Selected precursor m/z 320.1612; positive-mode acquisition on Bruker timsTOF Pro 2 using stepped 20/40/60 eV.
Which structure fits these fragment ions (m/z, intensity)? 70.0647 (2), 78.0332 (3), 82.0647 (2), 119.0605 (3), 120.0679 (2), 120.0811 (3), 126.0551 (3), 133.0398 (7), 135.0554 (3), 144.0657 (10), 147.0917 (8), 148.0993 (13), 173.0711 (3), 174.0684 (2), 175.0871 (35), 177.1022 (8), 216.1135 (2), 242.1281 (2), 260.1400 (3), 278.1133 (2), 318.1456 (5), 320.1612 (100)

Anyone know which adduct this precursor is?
[M+H]+
Q: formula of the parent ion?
C16H22N3O4+
List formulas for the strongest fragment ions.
177.1022 C10H13N2O+; 175.0871 C10H11N2O+; 148.0993 C9H12N2+; 147.0917 C9H11N2+; 144.0657 C6H10NO3+; 133.0398 C7H5N2O+; 126.0551 C6H8NO2+
Interpret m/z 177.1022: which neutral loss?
C6H9NO3
Deduce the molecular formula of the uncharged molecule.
C16H21N3O4
How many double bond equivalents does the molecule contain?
8
Moieties:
ester, amide, alcohol, methoxy, aniline nitrogen, pyridine, pyrrolidine
2D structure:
COC(=O)C1CC(O)CN1C(=O)c1ccc(N2CCCC2)nc1
